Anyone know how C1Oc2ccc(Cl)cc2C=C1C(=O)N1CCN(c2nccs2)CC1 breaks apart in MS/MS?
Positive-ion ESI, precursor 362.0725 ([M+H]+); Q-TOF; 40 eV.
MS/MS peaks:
<productMz>193.006 165.010 149.016 102.047 137.016</productMz>
<y>100 54 38 2 2</y>
CCS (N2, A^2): 188.9
